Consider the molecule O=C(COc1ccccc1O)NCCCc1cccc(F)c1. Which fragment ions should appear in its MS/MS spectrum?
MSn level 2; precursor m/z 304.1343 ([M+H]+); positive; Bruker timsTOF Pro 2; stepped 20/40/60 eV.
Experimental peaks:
# intense [above 30% of base peak]
304.135	154.103	135.061	123.044	109.045	95.049	77.039
# moderate [5-30%]
123.061	107.049	73.052
CCS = 166.3
